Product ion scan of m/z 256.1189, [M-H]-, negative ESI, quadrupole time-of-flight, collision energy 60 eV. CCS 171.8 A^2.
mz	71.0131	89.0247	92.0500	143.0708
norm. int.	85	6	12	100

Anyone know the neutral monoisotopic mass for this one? 257.1263. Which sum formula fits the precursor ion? C12H18NO5-. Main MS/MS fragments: 143.0708 C7H11O3-; 92.0500 C6H6N-; 89.0247 C3H5O3-; 71.0131 C3H3O2-. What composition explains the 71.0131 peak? C3H3O2-. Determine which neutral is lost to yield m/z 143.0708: C5H7NO2. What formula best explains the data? C12H19NO5. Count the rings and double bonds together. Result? 4. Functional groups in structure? carboxylic acid, amide, morpholine. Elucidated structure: CC(OCC1CC1)C(=O)N1CCOCC1C(=O)O.
